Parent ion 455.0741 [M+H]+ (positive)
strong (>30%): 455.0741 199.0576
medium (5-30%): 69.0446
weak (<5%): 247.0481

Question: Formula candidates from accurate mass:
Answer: C12H21Cl2FN4O9 (-0.3 ppm), C11H20F5O11P (+1.1 ppm), C24H20Cl2N2OS (-1.1 ppm), C12H21F6O7PS (+4.1 ppm), C14H21ClF2O12 (-4.7 ppm); 208 CHNOPSFCl formulas within 5 ppm
Question: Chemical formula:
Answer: C24H20Cl2N2OS
Question: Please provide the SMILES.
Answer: c1ccccc1Sc1ccc(COC(Cn2ccnc2)c2ccc(Cl)cc2Cl)cc1
Question: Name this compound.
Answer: Fenticonazole
Question: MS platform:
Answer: Orbitrap ID-X
Question: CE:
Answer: 20% (normalized)
